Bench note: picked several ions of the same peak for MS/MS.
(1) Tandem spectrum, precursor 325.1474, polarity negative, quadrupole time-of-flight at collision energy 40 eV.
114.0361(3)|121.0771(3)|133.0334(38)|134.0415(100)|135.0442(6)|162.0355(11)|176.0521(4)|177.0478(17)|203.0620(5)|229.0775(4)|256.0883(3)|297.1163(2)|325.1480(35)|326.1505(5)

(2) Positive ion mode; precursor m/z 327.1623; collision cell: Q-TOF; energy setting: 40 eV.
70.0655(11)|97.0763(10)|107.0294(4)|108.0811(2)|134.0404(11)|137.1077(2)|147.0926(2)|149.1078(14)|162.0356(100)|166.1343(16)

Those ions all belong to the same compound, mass 326.1547 from 325.1474 as [M-H]-, 326.1550 from 327.1623 as [M+H]+.
{"formula": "C18H19FN4O", "fragments": "from the [M-H]- precursor, 177.0478 C9H6FN2O-; 176.0521 C10H7FNO-; 162.0355 C9H5FNO-; 134.0415 C8H5FN-; 133.0334 C8H4FN-", "smiles": "Cc1nn(C)cc1C1CCCN1C(=O)c1cc2cc(F)ccc2[nH]1"}
